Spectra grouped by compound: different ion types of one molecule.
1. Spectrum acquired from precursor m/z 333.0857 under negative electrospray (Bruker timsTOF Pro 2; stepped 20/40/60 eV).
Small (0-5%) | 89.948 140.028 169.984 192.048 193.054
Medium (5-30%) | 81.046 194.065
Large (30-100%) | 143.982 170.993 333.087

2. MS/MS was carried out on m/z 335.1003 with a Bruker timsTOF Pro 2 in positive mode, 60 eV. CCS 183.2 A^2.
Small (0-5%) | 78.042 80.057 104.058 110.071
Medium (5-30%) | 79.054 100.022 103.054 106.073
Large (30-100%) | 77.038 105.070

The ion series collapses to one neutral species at 334.0930 from 333.0857 as [M-H]-; 334.0930 from 335.1003 as [M+H]+.
Formula	C15H18N4OS2
Fragments	from the [M+H]+ precursor, 105.070 C8H9+, 103.054 C8H7+, 100.022 C4H6NS+, 79.054 C6H7+, 77.038 C6H5+
Smiles	CC(NC(=O)CSc1nnc(NC2CC2)s1)c1ccccc1
